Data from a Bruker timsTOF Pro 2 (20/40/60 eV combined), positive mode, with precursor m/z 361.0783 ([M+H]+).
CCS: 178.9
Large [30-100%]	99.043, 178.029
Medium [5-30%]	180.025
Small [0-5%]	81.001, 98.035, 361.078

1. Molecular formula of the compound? C13H14F2N4O4S
2. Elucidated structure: CS(=O)(=O)Cc1noc(NC(=O)NCCc2cc(F)ccc2F)n1
